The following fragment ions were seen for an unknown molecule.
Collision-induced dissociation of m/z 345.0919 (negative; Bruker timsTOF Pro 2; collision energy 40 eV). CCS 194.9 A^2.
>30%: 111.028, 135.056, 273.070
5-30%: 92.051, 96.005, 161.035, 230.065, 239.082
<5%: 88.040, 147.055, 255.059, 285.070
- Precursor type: [M-H]-
- Composition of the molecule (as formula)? C17H18N2O4S
- Predicted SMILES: Cc1cc(C(=O)Nc2ccc(C(=O)NCCC(=O)O)cc2)c(C)s1
